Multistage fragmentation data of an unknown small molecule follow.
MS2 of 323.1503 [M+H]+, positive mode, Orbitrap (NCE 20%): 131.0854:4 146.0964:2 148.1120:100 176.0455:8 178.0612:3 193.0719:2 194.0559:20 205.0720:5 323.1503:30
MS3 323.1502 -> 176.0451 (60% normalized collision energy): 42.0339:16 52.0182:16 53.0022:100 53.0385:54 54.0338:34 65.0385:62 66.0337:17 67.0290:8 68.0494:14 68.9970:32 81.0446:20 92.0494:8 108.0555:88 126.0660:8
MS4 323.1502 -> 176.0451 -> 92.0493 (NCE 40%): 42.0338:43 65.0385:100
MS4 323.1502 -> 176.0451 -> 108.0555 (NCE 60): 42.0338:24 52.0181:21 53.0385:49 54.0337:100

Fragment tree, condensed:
C18H19N4O2+ -(C10H13N)-> C8H6N3O2+ -(C3O2)-> C5H6N3+
Deduce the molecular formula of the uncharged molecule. C18H18N4O2. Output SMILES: Cc1cc2[nH]c(=O)c(C(=O)N3CCC(c4ccccc4)C3)cn2n1.
